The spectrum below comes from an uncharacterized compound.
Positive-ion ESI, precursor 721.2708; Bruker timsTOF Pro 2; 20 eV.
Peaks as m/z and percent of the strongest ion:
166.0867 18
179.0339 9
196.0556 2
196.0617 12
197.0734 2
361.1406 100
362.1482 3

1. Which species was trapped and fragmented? [2M+H]+
2. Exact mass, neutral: 360.1321
3. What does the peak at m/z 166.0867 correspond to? C9H12NO2+
4. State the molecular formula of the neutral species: C18H20N2O6
5. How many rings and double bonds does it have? 10
6. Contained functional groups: carboxylic acid; amide; benzene ring
7. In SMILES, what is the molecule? Cc1cc(C2(NC(=O)c3ccc(OCC(=O)O)cc3)CCOCC2)on1
8. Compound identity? 2-(4-{[4-(3-methyl-1,2-oxazol-5-yl)oxan-4-yl]carbamoyl}phenoxy)acetic acid
